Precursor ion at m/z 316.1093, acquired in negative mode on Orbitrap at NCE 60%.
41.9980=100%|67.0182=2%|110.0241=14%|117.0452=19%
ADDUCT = [M-H]-
FORMULA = C19H15N3O2
FRAGMENTS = 117.0452 C7H5N2-; 110.0241 C5H4NO2-; 41.9980 CNO-
DIAGNOSTIC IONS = 41.9980 = cyanate
SMILES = O=C(NC(c1ccccc1)c1nc2ccccc2[nH]1)c1ccco1
